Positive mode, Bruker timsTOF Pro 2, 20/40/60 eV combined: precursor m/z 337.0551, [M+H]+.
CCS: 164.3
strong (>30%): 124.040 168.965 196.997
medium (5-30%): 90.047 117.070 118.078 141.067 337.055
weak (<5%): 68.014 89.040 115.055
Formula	C15H17BrN2O2
Fragments	196.997 C9H10Br+; 168.965 C7H6Br+; 141.067 C6H9N2O2+; 124.040 C6H6NO2+; 118.078 C9H10+; 117.070 C9H9+
Groups	amide; benzene ring; aryl bromide
Smiles	CCc1ocnc1C(=O)NCC(C)c1ccc(Br)cc1
